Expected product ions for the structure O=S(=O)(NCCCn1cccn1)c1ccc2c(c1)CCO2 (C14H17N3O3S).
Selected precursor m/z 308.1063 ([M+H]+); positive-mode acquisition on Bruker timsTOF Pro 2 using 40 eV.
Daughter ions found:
intense (> 30 %): 119.0498	135.0447	183.0116
moderate (5–30 %): 81.0457	91.0553	109.0768	147.0559	167.0167
faint (≤ 5 %): 188.0499
